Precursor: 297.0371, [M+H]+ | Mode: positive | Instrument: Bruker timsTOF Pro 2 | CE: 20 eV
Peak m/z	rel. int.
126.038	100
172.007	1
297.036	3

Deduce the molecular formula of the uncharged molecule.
C12H12N2O3S2
Please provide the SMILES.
CC(C)(NC(=O)c1ccc(C(=O)O)s1)c1nccs1
